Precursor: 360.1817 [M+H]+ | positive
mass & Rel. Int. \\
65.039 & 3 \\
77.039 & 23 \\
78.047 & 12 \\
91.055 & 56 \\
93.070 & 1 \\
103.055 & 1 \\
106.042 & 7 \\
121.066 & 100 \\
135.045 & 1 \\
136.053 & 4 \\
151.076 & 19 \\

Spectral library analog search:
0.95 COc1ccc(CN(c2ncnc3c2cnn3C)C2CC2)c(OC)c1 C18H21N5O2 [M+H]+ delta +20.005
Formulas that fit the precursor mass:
C13H22F5N5O (-0.1 ppm), C18H30FNOS2 (-2.4 ppm), C20H25NO5 (+3.2 ppm), C9H24F2N9O2P (-4.0 ppm), C12H28Cl2FN7 (-6.4 ppm); 50 CHNOPSFCl formulas within 10 ppm
Composition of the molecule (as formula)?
C20H25NO5
What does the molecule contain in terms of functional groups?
amide, methoxy, benzene ring
Structural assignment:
COc1ccc(CN(C)C(=O)COc2ccc(C)cc2OC)c(OC)c1
Which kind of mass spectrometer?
Bruker timsTOF Pro 2
Which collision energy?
60 eV
CCS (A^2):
187.1
